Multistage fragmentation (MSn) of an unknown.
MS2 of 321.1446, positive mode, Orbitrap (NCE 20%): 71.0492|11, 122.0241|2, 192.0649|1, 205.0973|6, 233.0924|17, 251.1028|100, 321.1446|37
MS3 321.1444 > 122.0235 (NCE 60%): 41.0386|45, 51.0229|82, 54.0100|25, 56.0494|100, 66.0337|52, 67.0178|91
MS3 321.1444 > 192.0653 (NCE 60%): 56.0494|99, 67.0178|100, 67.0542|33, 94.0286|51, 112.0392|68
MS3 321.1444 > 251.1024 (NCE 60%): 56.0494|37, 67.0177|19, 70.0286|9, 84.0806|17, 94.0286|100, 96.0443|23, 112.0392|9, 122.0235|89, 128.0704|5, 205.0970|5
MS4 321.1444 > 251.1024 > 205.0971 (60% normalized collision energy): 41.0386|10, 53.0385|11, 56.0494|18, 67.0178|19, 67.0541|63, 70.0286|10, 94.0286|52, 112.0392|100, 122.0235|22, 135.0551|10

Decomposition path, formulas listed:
C16H21N2O5+ -(C10H17NO3)-> C6H4NO2+
C16H21N2O5+ -(C6H11NO2)-> C10H10NO3+
C16H21N2O5+ -(C4H6O)-> C12H15N2O4+ -(CH2O2)-> C11H13N2O2+
Question: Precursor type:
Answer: [M+H]+
Question: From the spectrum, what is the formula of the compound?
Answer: C16H20N2O5
Question: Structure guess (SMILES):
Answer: O=C(O)C1CCCN(C(=O)c2ccnc(OC3CCOC3)c2)C1
